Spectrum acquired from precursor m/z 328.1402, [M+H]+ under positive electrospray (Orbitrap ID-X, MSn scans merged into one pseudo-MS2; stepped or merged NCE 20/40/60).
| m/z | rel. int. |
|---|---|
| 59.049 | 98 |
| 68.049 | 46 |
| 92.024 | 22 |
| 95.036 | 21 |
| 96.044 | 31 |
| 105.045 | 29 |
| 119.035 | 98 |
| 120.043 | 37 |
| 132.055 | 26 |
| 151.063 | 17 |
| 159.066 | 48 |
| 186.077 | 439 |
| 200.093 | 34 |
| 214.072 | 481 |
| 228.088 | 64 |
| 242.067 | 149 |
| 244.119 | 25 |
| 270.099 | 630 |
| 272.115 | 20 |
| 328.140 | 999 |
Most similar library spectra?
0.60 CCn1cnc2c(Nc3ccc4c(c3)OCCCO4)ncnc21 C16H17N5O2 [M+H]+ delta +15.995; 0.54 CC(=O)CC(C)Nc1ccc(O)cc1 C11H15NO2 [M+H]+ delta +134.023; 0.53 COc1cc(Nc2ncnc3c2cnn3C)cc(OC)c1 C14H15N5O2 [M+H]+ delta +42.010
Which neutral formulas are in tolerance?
C12H22FNO8 (-0.1 ppm), C16H17N5O3 (-0.7 ppm), C15H25Cl2F2N (-0.9 ppm); 21 CHNOPSFCl formulas within 5 ppm
What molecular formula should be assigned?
C16H17N5O3
Top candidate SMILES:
COCCn1cnc2c(Nc3ccc4c(c3)OCCO4)ncnc21
